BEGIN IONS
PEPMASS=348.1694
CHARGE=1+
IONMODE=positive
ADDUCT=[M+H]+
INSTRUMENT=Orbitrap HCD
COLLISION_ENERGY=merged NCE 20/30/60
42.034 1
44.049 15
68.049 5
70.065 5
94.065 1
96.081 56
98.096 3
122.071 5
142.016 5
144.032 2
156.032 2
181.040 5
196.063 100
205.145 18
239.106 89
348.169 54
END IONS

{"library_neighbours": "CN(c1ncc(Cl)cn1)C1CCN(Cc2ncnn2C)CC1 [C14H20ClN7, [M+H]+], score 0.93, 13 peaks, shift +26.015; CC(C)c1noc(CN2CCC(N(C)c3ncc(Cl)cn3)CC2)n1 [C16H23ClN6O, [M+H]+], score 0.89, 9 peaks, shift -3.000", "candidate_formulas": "C16H21F4N3O (+0.1 ppm), C12H27ClFN3O5 (-0.6 ppm), C16H22ClN7 (-1.1 ppm); 24 CHNOPSFCl formulas within 5 ppm", "formula": "C16H22ClN7", "fragments": "239.106 C11H16ClN4+; 205.145 C11H17N4+; 196.063 C9H11ClN3+; 181.040 C8H8ClN3+; 142.016 C5H5ClN3+; 122.071 C6H8N3+; 96.081 C6H10N+; 44.049 C2H6N+", "smiles": "c1nc(N(C)C2CCN(Cc3nnc4n3CCC4)CC2)ncc1Cl"}
